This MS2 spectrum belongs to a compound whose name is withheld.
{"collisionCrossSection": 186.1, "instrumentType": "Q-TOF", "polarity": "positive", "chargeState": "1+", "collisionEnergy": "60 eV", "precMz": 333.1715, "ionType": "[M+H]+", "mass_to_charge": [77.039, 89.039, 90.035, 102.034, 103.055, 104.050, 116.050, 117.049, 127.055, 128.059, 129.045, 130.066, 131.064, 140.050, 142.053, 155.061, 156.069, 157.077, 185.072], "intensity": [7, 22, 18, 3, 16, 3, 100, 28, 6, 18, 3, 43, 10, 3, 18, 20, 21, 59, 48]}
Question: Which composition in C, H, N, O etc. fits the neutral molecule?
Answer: C20H20N4O
Question: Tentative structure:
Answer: Cc1ccnn1-c1ccc(C(=O)N2CCCC2c2ccccn2)cc1
